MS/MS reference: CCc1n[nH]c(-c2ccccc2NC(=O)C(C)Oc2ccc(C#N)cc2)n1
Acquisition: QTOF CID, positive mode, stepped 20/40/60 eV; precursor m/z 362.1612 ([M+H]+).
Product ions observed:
91.055:8[C7H7+] 102.034:19[C7H4N+] 116.050:8[C8H6N+] 117.058:4[C8H7N+] 118.066:12[C8H8N+] 119.055:9 128.050:6[C9H6N+] 143.061:4[C9H7N2+] 146.061:30[C9H8NO+] 155.061:4[C10H7N2+] 188.107:20 189.114:61[C10H13N4+] 197.083:8[C11H9N4+] 215.130:100[C12H15N4+] 225.114:27[C13H13N4+] 362.162:84[C20H20N5O2+]
Collision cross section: 186.1
